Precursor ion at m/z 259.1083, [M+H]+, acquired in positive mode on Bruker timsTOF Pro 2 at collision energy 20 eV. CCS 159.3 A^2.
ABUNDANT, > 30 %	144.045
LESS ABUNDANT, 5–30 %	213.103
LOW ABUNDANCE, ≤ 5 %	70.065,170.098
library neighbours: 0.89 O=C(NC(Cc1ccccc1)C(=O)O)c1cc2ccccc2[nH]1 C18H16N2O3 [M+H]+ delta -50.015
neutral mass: 258.1004
candidate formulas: C14H14N2O3 (+2.3 ppm), C9H14F4N2O2 (+7.3 ppm), C10H20ClFO4 (-9.3 ppm); 25 CHNOPSFCl formulas within 10 ppm
formula: C14H14N2O3
groups: carboxylic acid; amide; benzene ring; indole
smiles: O=C(NC1(C(=O)O)CCC1)c1cc2ccccc2[nH]1
name: 1-(1H-indole-2-amido)cyclobutane-1-carboxylic acid
